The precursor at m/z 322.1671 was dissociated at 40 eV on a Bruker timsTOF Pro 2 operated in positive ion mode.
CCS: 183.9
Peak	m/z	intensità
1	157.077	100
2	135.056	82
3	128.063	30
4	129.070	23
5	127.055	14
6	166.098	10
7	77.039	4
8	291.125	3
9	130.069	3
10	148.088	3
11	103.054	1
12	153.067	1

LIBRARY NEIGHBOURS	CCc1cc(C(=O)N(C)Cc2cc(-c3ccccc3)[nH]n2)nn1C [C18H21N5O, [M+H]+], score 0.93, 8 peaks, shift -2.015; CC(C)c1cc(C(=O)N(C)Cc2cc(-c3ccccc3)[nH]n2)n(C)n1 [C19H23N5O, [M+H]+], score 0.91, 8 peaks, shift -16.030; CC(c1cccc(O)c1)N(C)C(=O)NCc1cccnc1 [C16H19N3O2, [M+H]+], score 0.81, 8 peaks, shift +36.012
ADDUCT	[M+H]+
FORMULA	C18H19N5O
FRAGMENTS	291.125 C17H15N4O+, 166.098 C8H12N3O+, 157.077 C10H9N2+, 135.056 C7H7N2O+, 77.039 C6H5+
NEUTRAL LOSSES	CH5N (methylamine) to 291.125
DIAGNOSTIC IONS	77.039 = phenyl
SMILES	CN(Cc1cc(-c2ccccc2)[nH]n1)C(=O)c1cc(C2CC2)[nH]n1
